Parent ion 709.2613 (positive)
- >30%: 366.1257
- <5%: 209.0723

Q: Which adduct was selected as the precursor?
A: [2M+Na]+
Q: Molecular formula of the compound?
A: C18H21N3O2S
Q: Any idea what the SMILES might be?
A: Cc1ccc2cc(C(=O)N3CSCC3C(=O)NCC3CC3)[nH]c2c1
Q: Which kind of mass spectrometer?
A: Bruker timsTOF Pro 2
Q: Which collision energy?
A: 20/40/60 eV combined
Q: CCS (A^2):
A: 252.5
